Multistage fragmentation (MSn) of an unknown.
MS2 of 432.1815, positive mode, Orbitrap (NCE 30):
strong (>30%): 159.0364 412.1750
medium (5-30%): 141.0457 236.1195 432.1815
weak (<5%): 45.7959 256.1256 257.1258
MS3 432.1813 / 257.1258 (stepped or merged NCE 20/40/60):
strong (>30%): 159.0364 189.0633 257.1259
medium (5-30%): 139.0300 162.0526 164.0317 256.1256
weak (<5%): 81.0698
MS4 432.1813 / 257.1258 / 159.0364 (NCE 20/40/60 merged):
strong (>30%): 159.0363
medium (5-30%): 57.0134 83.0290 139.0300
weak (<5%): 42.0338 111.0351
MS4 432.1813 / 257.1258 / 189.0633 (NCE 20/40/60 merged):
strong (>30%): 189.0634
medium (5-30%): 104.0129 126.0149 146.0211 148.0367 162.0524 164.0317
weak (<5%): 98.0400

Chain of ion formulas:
C19H23F5N5O+, minus C6H7F2N3O gives C13H16F3N2+, minus C5H8 gives C8H8F3N2+
{"adduct": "[M+H]+", "formula": "C19H22F5N5O", "smiles": "CN(CC1CCN(C(=O)c2cn(C)nc2C(F)F)CC1)c1cc(C(F)(F)F)ccn1"}
